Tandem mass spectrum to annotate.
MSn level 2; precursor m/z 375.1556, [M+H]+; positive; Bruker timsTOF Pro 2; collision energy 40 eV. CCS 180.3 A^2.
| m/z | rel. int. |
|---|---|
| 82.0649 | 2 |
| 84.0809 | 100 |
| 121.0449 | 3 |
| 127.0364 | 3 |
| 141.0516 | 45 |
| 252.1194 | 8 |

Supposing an [M+H]+ ion, M works out to 375.1556 - 1.0073 = 374.1483 Da.
Of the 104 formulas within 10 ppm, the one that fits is C17H24F2N2O3S (+2.0 ppm, RDBE 6).
Which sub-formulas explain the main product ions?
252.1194 C14H16F2NO+, loss of C3H9NO2S
141.0516 C8H7F2+, loss of C9H18N2O3S
127.0364 C7H5F2+, loss of C10H20N2O3S
121.0449 C8H6F+, loss of C9H19FN2O3S
84.0809 C5H10N+, loss of C12H15F2NO3S; tetrahydropyridinium (piperidine type)
Parts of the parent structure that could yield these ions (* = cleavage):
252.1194 *C1CCN(C(=O)CCc2c(F)cccc2F)CC1
141.0516 *CCc1c(F)cccc1F
127.0364 *Cc1c(F)cccc1F
84.0809 *C1CCN(*)CC1
Answer: N-{1-[3-(2,6-difluorophenyl)propanoyl]piperidin-4-yl}-N-methylethane-1-sulfonamide; C17H24F2N2O3S; CCS(=O)(=O)N(C)C1CCN(C(=O)CCc2c(F)cccc2F)CC1
